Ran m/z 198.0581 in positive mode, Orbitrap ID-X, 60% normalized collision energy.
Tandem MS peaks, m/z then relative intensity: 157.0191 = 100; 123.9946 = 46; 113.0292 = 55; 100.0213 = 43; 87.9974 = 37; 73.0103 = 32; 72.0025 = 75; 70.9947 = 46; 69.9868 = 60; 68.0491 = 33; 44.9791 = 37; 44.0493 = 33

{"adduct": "[M+H]+", "neutral_mass": "197.0510", "precursor_ion": "C9H12NO2S+", "fragments": "157.0191 C6H7NO2S+; 113.0292 C5H7NS+; 100.0213 C4H6NS+", "formula": "C9H11NO2S", "rdbe": "5", "groups": "carboxylic acid; thiazole", "smiles": "Cc1nc(CC2CC2)sc1C(=O)O", "name": "2-(cyclopropylmethyl)-4-methyl-1,3-thiazole-5-carboxylic acid"}
